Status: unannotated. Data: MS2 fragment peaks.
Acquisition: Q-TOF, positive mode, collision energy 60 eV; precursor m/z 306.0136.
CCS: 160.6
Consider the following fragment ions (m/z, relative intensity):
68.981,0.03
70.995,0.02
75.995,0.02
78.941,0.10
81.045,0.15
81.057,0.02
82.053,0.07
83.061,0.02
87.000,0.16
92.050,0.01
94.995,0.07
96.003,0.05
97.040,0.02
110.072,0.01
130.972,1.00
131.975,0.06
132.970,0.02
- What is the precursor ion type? [M+H]+
- Elemental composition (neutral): C10H12ClN3O2S2
- Annotation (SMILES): CN(Cc1ccc(Cl)s1)S(=O)(=O)c1ccnn1C
